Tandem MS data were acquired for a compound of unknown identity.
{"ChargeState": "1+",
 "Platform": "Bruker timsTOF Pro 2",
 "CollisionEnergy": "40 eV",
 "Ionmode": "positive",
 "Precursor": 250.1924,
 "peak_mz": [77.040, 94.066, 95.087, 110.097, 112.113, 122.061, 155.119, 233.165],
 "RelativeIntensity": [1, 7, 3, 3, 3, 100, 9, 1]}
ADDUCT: [M+H]+
FORMULA: C14H23N3O
SMILES: NCC1C(C)CCCN1C(=O)c1ccc(C)n1C
